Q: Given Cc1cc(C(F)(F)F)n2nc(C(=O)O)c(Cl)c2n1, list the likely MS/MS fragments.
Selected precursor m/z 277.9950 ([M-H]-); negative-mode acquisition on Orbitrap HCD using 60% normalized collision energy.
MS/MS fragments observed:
(65.014 100)
(130.041 64) <C7H4N3->
(89.015 46)
(234.005 43) <C8H4ClF3N3->
(138.010 41)
(184.013 33) <C7HF3N3->
